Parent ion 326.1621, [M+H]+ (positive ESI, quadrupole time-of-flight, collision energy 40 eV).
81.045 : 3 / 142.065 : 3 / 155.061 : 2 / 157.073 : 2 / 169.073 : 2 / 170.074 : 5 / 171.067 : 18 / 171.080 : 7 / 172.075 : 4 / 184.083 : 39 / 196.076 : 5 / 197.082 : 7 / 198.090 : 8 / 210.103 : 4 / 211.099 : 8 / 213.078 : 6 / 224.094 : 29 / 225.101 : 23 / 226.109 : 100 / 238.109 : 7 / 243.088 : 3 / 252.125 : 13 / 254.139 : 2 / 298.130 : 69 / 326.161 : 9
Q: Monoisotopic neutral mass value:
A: 325.1539
Q: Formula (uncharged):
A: C17H19N5O2
Q: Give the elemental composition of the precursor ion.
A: C17H20N5O2+
Q: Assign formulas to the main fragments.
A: 298.130 C15H16N5O2+, 226.109 C12H12N5+, 224.094 C12H10N5+
Q: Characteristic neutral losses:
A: C2H4 (ethylene) to 298.130
Q: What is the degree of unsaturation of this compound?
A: 11
Q: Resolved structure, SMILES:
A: O(CC)C(=O)C(C)N(C)c1cc(-c2ccccc2)nc2ncnn12
